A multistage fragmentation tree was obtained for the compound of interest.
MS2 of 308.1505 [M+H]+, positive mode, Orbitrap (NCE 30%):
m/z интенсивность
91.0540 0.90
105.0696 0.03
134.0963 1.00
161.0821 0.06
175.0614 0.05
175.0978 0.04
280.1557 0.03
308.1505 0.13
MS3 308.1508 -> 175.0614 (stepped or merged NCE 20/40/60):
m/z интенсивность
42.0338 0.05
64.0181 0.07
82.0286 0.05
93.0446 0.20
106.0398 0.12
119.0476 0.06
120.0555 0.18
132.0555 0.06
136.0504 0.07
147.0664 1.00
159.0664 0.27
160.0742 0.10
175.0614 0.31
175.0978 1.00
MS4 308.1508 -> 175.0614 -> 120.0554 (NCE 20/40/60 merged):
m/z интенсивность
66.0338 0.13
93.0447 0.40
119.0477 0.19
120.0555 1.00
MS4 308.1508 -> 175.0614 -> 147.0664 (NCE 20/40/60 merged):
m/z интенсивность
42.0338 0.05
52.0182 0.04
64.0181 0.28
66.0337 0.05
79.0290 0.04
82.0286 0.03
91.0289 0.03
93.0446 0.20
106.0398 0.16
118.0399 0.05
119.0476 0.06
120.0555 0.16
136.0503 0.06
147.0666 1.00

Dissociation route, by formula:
C17H18N5O+ -(C9H11N)-> C8H7N4O+ -(C2HNO)-> C6H6N3+
C17H18N5O+ -(C9H11N)-> C8H7N4O+ -(CO)-> C7H7N4+
{"formula": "C17H17N5O", "smiles": "O=C1CN(c2nccn3nccc23)CCN1Cc1ccccc1"}
